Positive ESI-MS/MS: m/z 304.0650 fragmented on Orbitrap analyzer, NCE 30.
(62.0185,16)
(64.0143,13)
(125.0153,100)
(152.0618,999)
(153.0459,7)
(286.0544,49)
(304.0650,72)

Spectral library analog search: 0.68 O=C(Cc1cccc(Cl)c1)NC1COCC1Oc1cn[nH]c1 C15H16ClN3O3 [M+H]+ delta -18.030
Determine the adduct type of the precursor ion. [M+H]+
Neutral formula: C15H11ClFN3O
Neutral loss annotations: H2O (water) to 286.0544
What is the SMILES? c1cc(Cl)cc(CC(=O)Nc2n[nH]c3cccc(F)c23)c1
So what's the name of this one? EDJ-MED-c8e7a002-13
